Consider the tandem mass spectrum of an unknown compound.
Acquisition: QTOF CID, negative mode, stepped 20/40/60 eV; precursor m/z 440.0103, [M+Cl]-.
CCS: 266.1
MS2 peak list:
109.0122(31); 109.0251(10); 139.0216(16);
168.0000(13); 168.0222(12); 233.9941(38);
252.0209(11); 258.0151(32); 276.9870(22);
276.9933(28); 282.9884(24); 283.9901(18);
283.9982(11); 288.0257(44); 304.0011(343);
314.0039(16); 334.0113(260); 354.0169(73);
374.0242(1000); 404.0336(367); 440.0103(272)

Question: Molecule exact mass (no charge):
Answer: 405.0413
Question: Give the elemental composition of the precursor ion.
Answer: C17H15Cl2F3NO3S-
Question: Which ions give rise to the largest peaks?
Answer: 404.0336 C17H14ClF3NO3S-, 374.0242 C16H12ClF3NO2S-, 354.0169 C16H11ClF2NO2S-, 334.0113 C16H10ClFNO2S-, 288.0257 C15H11ClNOS-
Question: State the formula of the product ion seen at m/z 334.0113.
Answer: C16H10ClFNO2S-
Question: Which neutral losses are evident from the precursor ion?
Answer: ClH (hydrogen chloride) to 404.0336
Question: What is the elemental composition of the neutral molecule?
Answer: C17H15ClF3NO3S
Question: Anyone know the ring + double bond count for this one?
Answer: 9
Question: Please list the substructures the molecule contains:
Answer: amide, alcohol, benzene ring, thiophene, trifluoromethyl, aryl chloride
Question: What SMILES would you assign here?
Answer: O=C(NC(CO)c1ccc(Cl)cc1C(F)(F)F)c1cc2c(s1)CCOC2
